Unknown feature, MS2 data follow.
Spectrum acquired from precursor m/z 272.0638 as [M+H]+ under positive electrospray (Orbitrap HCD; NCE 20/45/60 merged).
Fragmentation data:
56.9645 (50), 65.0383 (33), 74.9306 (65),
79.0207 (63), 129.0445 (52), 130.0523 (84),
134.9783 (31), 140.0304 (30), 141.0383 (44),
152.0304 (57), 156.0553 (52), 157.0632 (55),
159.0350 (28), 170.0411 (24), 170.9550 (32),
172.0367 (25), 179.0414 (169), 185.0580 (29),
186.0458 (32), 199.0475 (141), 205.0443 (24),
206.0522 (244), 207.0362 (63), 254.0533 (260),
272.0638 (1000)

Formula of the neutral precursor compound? C11H8F3N3O2
Report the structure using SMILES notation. O=C(O)c1cnn2c(C(F)(F)F)cc(C3CC3)nc12
